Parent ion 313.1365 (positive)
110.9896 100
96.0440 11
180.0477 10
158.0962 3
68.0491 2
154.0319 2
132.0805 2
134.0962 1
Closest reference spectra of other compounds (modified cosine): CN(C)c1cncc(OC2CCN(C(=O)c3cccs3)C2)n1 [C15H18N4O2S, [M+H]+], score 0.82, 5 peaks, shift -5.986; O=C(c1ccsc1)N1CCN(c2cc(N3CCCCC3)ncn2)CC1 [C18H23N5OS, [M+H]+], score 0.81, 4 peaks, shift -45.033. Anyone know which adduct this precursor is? [M+H]+. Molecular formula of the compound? C18H20N2OS. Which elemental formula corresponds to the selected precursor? C18H21N2OS+. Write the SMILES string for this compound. O=C(c1ccsc1)N1CCC(N2CCc3ccccc3C2)C1. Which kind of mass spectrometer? Orbitrap ID-X. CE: 60% (normalized).
